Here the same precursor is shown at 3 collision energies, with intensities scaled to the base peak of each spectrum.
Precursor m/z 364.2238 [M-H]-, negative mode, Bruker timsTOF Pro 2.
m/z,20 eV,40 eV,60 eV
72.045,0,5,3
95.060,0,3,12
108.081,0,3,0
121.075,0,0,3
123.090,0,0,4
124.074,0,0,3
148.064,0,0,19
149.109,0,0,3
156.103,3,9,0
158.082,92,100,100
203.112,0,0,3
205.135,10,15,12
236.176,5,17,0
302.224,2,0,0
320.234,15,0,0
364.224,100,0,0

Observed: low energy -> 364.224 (C19H30N3O4-) base peak; high energy -> 158.082 (C7H12NO3-) base peak.
{"fragments": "320.234 C18H30N3O2-; 236.176 C13H22N3O-; 205.135 C12H17N2O-; 158.082 C7H12NO3-; 95.060 C5H7N2-", "formula": "C19H31N3O4", "smiles": "Cc1nn(CC(C)C)c(C)c1CCC(=O)N(CC(=O)O)C1CCOCC1"}
